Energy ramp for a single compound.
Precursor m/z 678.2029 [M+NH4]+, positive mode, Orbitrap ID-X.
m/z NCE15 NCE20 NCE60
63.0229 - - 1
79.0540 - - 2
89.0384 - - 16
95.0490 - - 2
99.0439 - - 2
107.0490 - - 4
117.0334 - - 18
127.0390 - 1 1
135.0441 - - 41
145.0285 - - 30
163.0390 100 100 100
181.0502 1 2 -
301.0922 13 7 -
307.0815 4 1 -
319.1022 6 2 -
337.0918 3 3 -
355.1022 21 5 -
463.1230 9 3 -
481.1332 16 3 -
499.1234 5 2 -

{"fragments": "481.1332 C22H25O12+, 355.1022 C16H19O9+, 301.0922 C13H17O8+, 163.0390 C9H7O3+, 145.0285 C9H5O2+, 135.0441 C8H7O2+, 117.0334 C8H5O+, 89.0384 C7H5+", "formula": "C31H32O16", "class": "Organic acids and derivatives > Carboxylic acids and derivatives > Pentacarboxylic acids and derivatives", "smiles": "CC(O)(CC(=O)O)CC(=O)OC1C(OC(=O)C=Cc2ccc(O)c(O)c2)CC(O)(C(=O)O)CC1OC(=O)C=Cc1ccc(O)c(O)c1", "name": "4-O-(4-Carboxy-3-hydroxy-3-methylbutanoyl)-3,5-di-O-caffeoylquinic acid"}
